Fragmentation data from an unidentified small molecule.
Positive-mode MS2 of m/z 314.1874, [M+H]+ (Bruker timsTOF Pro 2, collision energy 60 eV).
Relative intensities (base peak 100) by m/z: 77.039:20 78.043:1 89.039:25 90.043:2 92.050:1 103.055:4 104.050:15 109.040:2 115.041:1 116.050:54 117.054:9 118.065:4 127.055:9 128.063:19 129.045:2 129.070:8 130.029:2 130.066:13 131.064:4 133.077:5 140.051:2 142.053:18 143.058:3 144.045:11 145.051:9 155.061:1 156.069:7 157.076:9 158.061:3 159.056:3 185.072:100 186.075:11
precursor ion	C18H24N3O2+
fragments	185.072 C11H9N2O+; 157.076 C10H9N2+; 142.053 C9H6N2+; 104.050 C7H6N+; 77.039 C6H5+
formula	C18H23N3O2
groups	amide, benzene ring, pyrazole
smiles	Cc1nn(-c2ccccc2)cc1C(=O)NCC1CCC(C)(C)O1
